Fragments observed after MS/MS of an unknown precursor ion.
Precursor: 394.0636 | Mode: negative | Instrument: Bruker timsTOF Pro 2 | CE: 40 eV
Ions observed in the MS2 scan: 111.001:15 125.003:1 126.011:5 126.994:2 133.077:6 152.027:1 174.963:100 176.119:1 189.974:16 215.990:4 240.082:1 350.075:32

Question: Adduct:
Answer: [M-H]-
Question: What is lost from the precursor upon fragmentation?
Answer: CO2 (carbon dioxide) to 350.075
Question: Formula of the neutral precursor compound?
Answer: C17H18ClN3O4S
Question: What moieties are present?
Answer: carboxylic acid, tertiary amine, sulfonamide, benzene ring, pyridine, piperazine, aryl chloride
Question: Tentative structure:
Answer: O=C(O)c1cccnc1CN1CCN(S(=O)(=O)c2cccc(Cl)c2)CC1
